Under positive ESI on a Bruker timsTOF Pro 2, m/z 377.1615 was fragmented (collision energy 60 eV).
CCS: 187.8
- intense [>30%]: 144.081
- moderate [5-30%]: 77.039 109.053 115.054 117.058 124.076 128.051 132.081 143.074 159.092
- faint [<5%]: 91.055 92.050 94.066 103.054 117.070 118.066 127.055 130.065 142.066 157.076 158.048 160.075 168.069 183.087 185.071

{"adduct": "[M+H]+", "formula": "C21H20N4O3", "smiles": "COc1ccccc1NC(=O)Cc1noc(Cc2cn(C)c3ccccc23)n1"}
